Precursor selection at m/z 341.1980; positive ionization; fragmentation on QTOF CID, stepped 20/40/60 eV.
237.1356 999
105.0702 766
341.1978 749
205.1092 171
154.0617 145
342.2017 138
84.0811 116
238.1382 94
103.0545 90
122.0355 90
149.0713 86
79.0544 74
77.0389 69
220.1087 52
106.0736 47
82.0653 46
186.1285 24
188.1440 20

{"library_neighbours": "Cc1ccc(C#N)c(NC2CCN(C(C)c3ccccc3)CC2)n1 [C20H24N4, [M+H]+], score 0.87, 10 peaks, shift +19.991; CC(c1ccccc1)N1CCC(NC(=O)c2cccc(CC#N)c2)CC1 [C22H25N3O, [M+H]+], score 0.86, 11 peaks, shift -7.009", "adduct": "[M+H]+", "candidate_formulas": "C11H26ClFN8O (+1.5 ppm), C19H24N4O2 (+2.3 ppm), C14H30FN2O4P (-5.9 ppm), C16H34ClO3P (-7.9 ppm); 37 CHNOPSFCl formulas within 10 ppm", "formula": "C19H24N4O2", "diagnostic_ions": "84.0811 = tetrahydropyridinium (piperidine type); 77.0389 = phenyl", "rdbe": "10", "smiles": "COC(=O)c1ccc(NC2CCN(C(C)c3ccccc3)CC2)nn1"}
